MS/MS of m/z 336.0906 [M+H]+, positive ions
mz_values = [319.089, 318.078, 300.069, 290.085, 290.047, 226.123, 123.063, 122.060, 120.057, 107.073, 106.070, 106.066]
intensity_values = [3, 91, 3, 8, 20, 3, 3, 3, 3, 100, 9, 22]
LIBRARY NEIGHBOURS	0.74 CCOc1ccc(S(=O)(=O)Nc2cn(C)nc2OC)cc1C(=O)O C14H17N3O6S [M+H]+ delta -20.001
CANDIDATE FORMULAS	C16H17NO5S (+1.7 ppm), C9H20ClFN3O5P (+6.0 ppm), C10H17ClF3N3O4 (-7.9 ppm); 82 CHNOPSFCl formulas within 10 ppm
FORMULA	C16H17NO5S
NEUTRAL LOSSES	H2O (water) to 318.078, CH2O2 (formic acid (or H2O + CO)) to 290.085, C2H6O (ethanol) to 290.047
GROUPS	carboxylic acid; aniline nitrogen; sulfonamide; benzene ring
SMILES	CCOc1ccc(S(=O)(=O)Nc2ccc(C)cc2)cc1C(=O)O
INSTRUMENT	Bruker timsTOF Pro 2
COLLISION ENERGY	20 eV
CCS	183.5
